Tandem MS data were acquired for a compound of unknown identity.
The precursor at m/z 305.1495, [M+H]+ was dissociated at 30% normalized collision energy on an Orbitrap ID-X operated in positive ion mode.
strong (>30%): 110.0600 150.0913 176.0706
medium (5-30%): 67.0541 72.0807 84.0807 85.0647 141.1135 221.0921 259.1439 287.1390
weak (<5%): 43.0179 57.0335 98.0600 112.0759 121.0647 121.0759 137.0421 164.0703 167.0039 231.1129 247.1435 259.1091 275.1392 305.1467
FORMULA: C16H20N2O4
SMILES: COc1cccc(CC2NC(=O)N(C3CCOC3C)C2=O)c1
